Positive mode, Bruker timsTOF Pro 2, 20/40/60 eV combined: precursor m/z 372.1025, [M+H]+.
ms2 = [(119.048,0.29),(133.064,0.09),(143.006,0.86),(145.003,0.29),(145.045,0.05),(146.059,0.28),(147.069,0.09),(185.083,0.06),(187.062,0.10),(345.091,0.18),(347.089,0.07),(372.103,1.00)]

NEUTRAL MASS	371.0949
PRECURSOR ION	C18H16ClFN5O+
FRAGMENTS	187.062 C9H7N4O+, 146.059 C9H8NO+, 145.045 C10H6F+, 143.006 C7H5ClF+
FORMULA	C18H15ClFN5O
RDBE	13
GROUPS	amide; benzene ring; pyridine; aryl fluoride; aryl chloride
SMILES	O=C(c1ccnc(-n2cncn2)c1)N(Cc1c(F)cccc1Cl)C1CC1
NAME	N-[(2-chloro-6-fluorophenyl)methyl]-N-cyclopropyl-2-(1H-1,2,4-triazol-1-yl)pyridine-4-carboxamide
